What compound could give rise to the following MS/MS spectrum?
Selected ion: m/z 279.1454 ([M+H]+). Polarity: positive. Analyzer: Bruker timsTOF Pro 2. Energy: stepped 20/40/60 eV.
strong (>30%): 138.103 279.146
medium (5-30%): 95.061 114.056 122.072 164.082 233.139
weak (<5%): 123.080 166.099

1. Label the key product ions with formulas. 233.139 C12H17N4O+; 138.103 C7H12N3+; 122.072 C6H8N3+
2. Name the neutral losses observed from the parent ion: CH2O2 (formic acid (or H2O + CO)) to 233.139
3. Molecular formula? C13H18N4O3
4. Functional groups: carboxylic acid, amide, secondary amine, aniline nitrogen, pyridine, pyrrolidine
5. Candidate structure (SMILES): CN(C)c1cncc(NC(=O)C2CCC(C(=O)O)N2)c1
